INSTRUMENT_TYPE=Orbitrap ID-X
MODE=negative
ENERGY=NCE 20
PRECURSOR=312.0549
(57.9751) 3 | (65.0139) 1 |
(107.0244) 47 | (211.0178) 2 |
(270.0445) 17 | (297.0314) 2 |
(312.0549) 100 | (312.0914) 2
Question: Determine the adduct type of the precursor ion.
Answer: [M-H]-
Question: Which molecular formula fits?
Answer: C14H11N5O2S
Question: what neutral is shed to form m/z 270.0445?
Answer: C2H2O
Question: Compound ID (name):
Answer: methyl 4-[6-(5-methyl-4-isoxazolyl)[1,2,4]triazolo[3,4-b][1,3,4]thiadiazol-3-yl]phenyl ether
Question: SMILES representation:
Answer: COc1ccc(-c2nnc3sc(-c4cnoc4C)nn23)cc1
